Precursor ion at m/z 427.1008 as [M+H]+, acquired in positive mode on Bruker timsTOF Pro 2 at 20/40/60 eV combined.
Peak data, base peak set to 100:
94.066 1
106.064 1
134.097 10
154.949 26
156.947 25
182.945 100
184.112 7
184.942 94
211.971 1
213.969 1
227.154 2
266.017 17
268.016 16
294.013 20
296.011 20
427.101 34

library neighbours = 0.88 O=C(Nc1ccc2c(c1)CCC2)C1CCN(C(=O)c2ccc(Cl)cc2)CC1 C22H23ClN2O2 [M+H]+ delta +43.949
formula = C22H23BrN2O2
precursor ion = C22H24BrN2O2+
smiles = c1cc2c(cc1NC(=O)C1CCN(C(=O)c3ccc(Br)cc3)CC1)CCC2
